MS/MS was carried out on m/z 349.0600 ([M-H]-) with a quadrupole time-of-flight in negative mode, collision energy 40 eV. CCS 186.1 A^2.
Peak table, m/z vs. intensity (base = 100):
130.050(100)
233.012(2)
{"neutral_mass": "350.0669", "precursor_ion": "C16H14ClN2O5-", "fragments": "130.050 C5H8NO3-", "formula": "C16H15ClN2O5", "rdbe": "10", "groups": "carboxylic acid, amide, benzene ring, morpholine, aryl chloride", "smiles": "O=C(O)C1CN(C(=O)Cc2coc(-c3ccc(Cl)cc3)n2)CCO1"}
